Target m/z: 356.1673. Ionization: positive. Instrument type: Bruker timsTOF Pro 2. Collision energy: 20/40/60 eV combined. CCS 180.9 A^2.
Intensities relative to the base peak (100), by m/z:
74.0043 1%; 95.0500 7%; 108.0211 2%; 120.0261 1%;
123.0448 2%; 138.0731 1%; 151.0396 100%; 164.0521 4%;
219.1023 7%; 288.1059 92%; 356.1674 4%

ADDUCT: [M+H]+
FORMULA: C18H23F2NO4
SMILES: COc1ccc(C(=O)N2CCOC(C(F)F)C2)c(OC2CCCC2)c1
